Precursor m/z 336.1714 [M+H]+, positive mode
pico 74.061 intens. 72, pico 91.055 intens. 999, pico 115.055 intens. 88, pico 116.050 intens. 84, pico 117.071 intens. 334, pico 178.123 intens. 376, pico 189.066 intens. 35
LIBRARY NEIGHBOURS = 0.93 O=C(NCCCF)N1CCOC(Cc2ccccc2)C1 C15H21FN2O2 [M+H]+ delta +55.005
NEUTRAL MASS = 335.1634
FORMULA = C20H21N3O2
PRECURSOR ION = C20H22N3O2+
FRAGMENTS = 189.066 C10H9N2O2+; 178.123 C11H16NO+; 117.071 C9H9+; 116.050 C8H6N+; 115.055 C9H7+; 91.055 C7H7+; 74.061 C3H8NO+
RDBE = 12
SMILES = C(c1ccccc1)C1CN(C(=O)NCc2cccc(C#N)c2)CCO1
INSTRUMENT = Bruker timsTOF Pro 2
COLLISION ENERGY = 40 eV
CCS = 181.5
